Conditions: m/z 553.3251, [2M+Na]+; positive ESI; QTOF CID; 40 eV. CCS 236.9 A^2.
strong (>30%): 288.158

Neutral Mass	265.1678
Formula	C15H23NO3
Rdbe	5
